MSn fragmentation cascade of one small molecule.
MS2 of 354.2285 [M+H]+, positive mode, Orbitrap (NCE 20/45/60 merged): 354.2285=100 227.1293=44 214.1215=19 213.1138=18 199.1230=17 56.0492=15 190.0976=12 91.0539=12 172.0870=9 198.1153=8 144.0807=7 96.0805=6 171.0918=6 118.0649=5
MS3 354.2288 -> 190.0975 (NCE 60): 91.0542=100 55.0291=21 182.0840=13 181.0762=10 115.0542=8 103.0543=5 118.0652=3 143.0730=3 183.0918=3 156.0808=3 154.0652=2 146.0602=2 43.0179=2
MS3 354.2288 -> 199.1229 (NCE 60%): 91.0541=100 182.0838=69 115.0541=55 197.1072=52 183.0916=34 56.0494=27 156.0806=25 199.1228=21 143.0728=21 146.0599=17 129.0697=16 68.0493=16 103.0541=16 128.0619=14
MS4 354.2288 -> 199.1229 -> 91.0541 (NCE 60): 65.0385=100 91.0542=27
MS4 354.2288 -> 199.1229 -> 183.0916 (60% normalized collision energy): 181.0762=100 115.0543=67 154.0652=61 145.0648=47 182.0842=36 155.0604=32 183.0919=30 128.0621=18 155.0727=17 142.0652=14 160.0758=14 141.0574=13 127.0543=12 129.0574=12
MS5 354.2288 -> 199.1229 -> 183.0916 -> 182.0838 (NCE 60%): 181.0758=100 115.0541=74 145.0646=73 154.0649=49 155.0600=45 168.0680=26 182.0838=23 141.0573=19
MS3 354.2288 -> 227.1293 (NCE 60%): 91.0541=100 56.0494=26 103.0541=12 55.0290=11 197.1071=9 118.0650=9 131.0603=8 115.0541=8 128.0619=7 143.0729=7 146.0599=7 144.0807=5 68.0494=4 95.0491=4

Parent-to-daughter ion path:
C20H28N5O+ -(C7H13NO)-> C13H15N4+
From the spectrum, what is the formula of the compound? C20H27N5O. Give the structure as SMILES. c1ccccc1Cc1nnc2n1CCN(CC(=O)N1CCCCC1C)C2.
